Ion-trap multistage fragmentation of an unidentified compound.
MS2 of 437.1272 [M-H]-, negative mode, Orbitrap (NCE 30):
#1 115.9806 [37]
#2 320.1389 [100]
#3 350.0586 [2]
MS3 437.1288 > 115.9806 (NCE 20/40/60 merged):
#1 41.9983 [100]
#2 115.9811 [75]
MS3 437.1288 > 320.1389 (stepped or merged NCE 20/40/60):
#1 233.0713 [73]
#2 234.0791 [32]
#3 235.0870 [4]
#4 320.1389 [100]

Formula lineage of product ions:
C22H21N4O4S- -(C19H19N3O2)-> C3H2NO2S-
C22H21N4O4S- -(C3H3NO2S)-> C19H18N3O2-
Write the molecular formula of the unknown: C22H22N4O4S. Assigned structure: O=C1Nc2ccc(CN3C(=O)CSC3=O)cc2C1=Cc1cc(CN2CCOCC2)c[nH]1.
